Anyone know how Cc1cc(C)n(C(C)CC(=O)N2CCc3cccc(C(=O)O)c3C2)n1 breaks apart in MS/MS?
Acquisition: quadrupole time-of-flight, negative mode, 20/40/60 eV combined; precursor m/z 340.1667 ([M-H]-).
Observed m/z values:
# Tall [above 30% of base peak]
95.0619 [C5H7N2-] 340.1675 [C19H22N3O3-]
# Medium [5-30%]
163.0878 [C9H11N2O-] 244.0993 [C14H14NO3-]
# Short [below 5%]
103.0554 [C8H7-] 147.0454 [C9H7O2-] 296.1772 [C18H22N3O-]
Ion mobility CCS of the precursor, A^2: 184.7
